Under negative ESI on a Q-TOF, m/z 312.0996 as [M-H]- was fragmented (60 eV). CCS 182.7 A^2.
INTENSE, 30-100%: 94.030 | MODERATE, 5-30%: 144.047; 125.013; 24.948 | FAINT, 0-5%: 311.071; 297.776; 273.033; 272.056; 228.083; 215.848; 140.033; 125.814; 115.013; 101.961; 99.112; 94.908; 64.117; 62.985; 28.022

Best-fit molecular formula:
C15H20ClNO4
Structural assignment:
O=C(Cc1ccc(Cl)cc1)NCC1(OCCO)CCOC1
